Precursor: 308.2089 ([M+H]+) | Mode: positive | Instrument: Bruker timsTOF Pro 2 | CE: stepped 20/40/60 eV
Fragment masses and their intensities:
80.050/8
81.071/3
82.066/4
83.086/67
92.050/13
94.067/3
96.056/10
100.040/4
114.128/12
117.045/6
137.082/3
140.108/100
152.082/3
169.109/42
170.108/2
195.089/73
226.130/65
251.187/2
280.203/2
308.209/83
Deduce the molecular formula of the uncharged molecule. C15H25N5O2. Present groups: methoxy; urea; pyrrolidine. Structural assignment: COC1CN(C(=O)N(C)C2CCCCC2)CC1c1c[nH]nn1.
